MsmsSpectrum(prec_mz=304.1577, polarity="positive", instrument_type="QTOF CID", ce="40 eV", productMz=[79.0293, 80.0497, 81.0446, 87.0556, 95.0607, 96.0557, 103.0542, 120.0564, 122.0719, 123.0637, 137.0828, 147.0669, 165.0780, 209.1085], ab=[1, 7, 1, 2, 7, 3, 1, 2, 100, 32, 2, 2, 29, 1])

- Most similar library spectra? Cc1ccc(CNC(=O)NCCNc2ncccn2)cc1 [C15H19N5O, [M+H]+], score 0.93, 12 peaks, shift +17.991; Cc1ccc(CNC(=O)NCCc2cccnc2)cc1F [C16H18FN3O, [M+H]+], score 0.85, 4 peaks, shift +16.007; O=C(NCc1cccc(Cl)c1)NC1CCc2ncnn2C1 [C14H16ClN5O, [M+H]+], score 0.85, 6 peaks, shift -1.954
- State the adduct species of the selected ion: [M+H]+
- What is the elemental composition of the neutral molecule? C15H18FN5O
- Formula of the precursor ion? C15H19FN5O+
- Fragment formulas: 165.0780 C7H9N4O+
- What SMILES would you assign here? Cc1ccc(CNC(=O)NCCNc2ncccn2)cc1F
- Identify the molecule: 3-[(3-fluoro-4-methylphenyl)methyl]-1-{2-[(pyrimidin-2-yl)amino]ethyl}urea
